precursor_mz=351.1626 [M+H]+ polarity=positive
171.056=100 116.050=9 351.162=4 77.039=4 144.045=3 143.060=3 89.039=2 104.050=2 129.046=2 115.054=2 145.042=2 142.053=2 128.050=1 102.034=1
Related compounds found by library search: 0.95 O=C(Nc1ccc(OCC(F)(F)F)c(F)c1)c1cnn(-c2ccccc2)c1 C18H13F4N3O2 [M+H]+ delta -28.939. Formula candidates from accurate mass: C20H19FN4O (+3.0 ppm), C10H25F3N6S2 (+5.4 ppm), C12H26F3N2O4P (-8.3 ppm); 61 CHNOPSFCl formulas within 10 ppm. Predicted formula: C20H19FN4O. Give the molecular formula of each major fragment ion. 171.056 C10H7N2O+, 116.050 C8H6N+, 77.039 C6H5+. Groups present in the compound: amide, aniline nitrogen, benzene ring, piperazine, pyrazole, aryl fluoride. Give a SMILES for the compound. O=C(c1cnn(-c2ccccc2)c1)N1CCN(c2ccc(F)cc2)CC1. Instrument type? Bruker timsTOF Pro 2. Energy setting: 20/40/60 eV combined. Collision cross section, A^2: 191.3.
